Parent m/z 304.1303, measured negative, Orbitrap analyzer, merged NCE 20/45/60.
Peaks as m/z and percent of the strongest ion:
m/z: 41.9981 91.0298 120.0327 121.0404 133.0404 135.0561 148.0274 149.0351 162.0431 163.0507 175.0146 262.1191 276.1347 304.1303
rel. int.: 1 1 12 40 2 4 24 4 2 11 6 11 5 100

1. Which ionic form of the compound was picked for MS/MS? [M-H]-
2. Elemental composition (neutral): C15H19N3O4
3. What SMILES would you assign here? N(C(=O)C(N)C1CCOCC1)c1ccc2c(c1)OCC(=O)N2
